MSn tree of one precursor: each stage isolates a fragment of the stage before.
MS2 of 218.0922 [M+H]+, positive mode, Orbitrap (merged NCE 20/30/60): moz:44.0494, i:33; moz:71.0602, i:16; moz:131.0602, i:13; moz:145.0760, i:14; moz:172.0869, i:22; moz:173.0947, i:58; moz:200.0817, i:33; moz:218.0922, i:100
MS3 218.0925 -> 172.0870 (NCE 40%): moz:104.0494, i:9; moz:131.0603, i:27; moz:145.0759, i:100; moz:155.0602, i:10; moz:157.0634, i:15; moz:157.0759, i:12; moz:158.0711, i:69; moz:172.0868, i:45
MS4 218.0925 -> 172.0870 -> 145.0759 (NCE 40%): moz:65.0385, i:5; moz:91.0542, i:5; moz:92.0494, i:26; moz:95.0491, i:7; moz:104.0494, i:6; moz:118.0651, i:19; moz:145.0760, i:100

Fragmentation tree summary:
C11H12N3O2+ -(CH2O2)-> C10H10N3+ -(CHN)-> C9H9N2+
formula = C11H11N3O2
smiles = Cn1cc(Nc2cccc(C(=O)O)c2)cn1
name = 3-[(1-methyl-1H-pyrazol-4-yl)amino]benzoic acid
